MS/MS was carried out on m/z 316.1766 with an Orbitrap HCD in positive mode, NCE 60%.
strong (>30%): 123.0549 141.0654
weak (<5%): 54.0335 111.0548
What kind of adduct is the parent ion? [M+H]+. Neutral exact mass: 315.1695. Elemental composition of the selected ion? C16H22N5O2+. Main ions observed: 123.0549 C6H7N2O+. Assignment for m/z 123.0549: C6H7N2O+. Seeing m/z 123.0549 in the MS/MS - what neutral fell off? C10H15N3O. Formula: C16H21N5O2. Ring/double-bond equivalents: 9. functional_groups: amide; pyrrolidine; pyrazole. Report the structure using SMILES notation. Cc1ccc(OCC2CCN(C(=O)c3cc(C)nn3C)C2)nn1.
